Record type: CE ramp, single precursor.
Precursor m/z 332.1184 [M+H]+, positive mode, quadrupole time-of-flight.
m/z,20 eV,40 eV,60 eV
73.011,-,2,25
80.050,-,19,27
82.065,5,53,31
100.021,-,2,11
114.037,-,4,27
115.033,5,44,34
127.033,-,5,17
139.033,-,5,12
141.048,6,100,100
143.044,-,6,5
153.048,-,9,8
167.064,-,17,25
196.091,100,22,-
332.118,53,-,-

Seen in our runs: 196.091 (C9H14N3S+) tops the low-energy scan, 141.048 (C6H9N2S+) tops the high-energy scan.
Fragments: 196.091 C9H14N3S+; 167.064 C8H11N2S+; 141.048 C6H9N2S+; 139.033 C6H7N2S+; 127.033 C5H7N2S+; 115.033 C4H7N2S+; 100.021 C4H6NS+; 82.065 C5H8N+
Formula: C15H17N5O2S
Smiles: Cc1csc(N2CCN(Cc3nc(-c4ccoc4)no3)CC2)n1
